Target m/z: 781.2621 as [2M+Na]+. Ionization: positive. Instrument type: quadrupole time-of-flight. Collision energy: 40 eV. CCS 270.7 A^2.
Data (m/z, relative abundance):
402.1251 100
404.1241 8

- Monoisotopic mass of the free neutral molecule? 379.1354
- What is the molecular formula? C21H21N3O2S
